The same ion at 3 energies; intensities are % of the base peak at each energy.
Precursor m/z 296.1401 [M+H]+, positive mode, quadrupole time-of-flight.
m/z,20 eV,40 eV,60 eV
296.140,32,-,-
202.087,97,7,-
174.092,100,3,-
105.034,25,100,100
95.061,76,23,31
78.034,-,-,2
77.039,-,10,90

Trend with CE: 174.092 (C11H12NO+) dominant early, 105.034 (C7H5O+) dominant late.
Formula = C17H17N3O2
Smiles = C1CCN(C(=O)c2ccccc2)C1C(=O)Nc1ccncc1
